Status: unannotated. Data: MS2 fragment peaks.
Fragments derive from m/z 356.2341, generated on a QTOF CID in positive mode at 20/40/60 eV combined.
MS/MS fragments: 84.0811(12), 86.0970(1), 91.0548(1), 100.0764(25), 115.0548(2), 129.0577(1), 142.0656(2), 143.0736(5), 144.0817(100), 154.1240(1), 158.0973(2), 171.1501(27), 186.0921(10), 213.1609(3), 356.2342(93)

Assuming [M+H]+, what neutral mass results? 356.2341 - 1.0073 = 355.2268 Da.
10 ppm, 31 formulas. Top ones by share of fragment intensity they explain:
C14H29N9S +0.5 ppm, 66%
C12H31FN7O2P +2.1 ppm, 89%
C21H29N3O2 +2.4 ppm, 100%
C14H26FN9O +6.7 ppm, 92%
Highest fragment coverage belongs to C21H29N3O2, which deviates by +2.4 ppm and has RDBE 9.
Assign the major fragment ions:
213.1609 C11H21N2O2+, loss of C10H9N
186.0921 C12H12NO+, loss of C9H18N2O
171.1501 C9H19N2O+, loss of C12H11NO
144.0817 C10H10N+, loss of C11H20N2O2
143.0736 C10H9N+, loss of C11H21N2O2
100.0764 C5H10NO+, loss of C16H20N2O; methylene-morpholinium
84.0811 C5H10N+, loss of C16H20N2O2
The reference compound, Cc1ccc2[nH]cc(CCC(=O)N3CCC(CN4CCOCC4)C3)c2c1, has the formula C21H29N3O2.
Note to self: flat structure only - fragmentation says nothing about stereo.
